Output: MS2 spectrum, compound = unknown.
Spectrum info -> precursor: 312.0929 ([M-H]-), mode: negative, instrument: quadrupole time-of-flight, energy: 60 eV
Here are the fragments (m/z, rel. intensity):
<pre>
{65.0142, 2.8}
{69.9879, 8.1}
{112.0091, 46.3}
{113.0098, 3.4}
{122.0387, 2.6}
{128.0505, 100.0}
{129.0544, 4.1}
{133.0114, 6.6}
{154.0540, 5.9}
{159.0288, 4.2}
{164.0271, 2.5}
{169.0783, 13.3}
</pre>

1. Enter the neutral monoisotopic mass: 313.0997
2. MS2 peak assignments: 159.0288 C10H7S-; 112.0091 C4H4N2S-
3. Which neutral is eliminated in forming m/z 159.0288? C5H7N5O
4. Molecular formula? C15H15N5OS
5. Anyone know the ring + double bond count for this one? 11
6. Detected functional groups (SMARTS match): amide; benzene ring; thiazole
7. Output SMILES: Cc1nc(NC(=O)Cn2ccnn2)sc1Cc1ccccc1
8. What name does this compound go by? N-(5-benzyl-4-methyl-1,3-thiazol-2-yl)-2-(1H-1,2,3-triazol-1-yl)acetamide
